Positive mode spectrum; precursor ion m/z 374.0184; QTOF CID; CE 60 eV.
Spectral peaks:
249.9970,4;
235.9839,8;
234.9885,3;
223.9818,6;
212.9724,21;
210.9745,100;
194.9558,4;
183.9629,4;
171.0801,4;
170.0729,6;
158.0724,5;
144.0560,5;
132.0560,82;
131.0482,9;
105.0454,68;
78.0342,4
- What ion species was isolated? [M+H]+
- Exact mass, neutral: 373.0096
- Neutral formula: C13H16BrN3O3S
- Rings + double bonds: 7
- Library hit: N-{4-bromo-1H-pyrrolo[2,3-c]pyridin-5-yl}-2-(cyclopropylmethoxy)ethane-1-sulfonamide
- Structure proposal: C(CS(=O)(=O)Nc1ncc2[nH]ccc2c1Br)OCC1CC1
